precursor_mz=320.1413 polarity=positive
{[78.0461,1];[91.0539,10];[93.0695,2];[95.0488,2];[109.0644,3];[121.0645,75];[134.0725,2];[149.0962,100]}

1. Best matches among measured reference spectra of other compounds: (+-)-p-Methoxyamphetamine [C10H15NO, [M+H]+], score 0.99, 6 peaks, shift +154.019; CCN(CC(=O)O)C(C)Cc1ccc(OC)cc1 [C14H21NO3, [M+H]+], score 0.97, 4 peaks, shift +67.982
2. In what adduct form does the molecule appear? [M+H]+
3. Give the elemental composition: C18H22ClNO2
4. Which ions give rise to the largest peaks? 149.0962 C10H13O+; 121.0645 C8H9O+; 109.0644 C7H9O+; 91.0539 C7H7+
5. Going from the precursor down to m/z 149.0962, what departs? C8H10ClNO
6. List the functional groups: alcohol; methoxy; secondary amine; benzene ring; aryl chloride
7. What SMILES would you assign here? N(CC(O)c1ccc(Cl)cc1)C(CC)c1ccc(OC)cc1
8. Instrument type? Orbitrap ID-X
9. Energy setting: merged NCE 15/20/60
